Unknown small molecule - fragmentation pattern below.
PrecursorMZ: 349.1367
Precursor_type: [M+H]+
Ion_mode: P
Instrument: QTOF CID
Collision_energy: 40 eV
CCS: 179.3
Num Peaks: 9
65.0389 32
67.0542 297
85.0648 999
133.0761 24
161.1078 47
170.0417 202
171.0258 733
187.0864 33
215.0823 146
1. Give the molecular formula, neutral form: C18H18F2N2O3
2. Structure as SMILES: COc1cc(F)c(C(=O)N(CC2CCCO2)c2ccncc2)c(F)c1
